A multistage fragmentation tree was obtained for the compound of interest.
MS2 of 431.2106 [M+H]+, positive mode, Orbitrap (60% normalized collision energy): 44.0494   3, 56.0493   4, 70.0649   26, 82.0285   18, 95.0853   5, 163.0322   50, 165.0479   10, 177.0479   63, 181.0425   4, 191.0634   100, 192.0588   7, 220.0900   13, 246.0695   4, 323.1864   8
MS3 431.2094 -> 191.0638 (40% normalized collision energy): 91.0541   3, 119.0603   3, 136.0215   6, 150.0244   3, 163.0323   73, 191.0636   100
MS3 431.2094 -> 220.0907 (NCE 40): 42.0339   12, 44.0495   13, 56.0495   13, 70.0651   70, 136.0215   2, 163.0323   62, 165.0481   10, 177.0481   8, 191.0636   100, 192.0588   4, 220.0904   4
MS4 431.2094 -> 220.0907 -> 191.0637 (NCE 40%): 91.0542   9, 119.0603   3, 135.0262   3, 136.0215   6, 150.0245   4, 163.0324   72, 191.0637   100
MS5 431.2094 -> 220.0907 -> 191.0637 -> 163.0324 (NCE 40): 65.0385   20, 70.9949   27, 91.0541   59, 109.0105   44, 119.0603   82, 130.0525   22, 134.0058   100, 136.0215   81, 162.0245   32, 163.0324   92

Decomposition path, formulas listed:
C22H31N4O3S+ -(C12H20N2O3)-> C10H11N2S+
C22H31N4O3S+ -(C11H17NO3)-> C11H14N3S+ -(CH3N)-> C10H11N2S+ -(C2H4)-> C8H7N2S+
Which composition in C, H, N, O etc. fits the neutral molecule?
C22H30N4O3S
Annotation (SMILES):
c1ccsc1-c1cc2n(n1)CCCN(C(=O)NCC1CCC(C(=O)OCC)CC1)C2
